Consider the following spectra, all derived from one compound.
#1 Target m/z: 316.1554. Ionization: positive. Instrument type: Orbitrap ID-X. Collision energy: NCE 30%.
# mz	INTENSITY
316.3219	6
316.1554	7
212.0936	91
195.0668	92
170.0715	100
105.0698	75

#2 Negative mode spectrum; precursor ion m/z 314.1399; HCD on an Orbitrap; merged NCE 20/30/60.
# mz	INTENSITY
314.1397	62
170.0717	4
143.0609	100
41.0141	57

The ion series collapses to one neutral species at 315.1481 from 316.1554 as [M+H]+, 315.1472 from 314.1399 as [M-H]-.
{"formula": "C19H17N5", "fragments": "from the [M-H]- precursor, 170.0717 C10H8N3-; 143.0609 C9H7N2-; 41.0141 CHN2-", "smiles": "CC(N=C(NC#N)Nc1cccc2ncccc12)c1ccccc1"}
